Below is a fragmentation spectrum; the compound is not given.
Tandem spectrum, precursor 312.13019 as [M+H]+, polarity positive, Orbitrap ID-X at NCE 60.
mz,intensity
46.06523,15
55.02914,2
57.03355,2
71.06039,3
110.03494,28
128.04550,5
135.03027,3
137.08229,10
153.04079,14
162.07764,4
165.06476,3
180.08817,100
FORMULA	C12H17N5O5
CLASS	Nucleosides, nucleotides, and analogues > Purine nucleosides
SMILES	CN(C)c1nc(=O)c2ncn(C3OC(CO)C(O)C3O)c2[nH]1
NAME	N,N-Dimethylguanosine
REPORTED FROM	Lactobacillus acidophilus
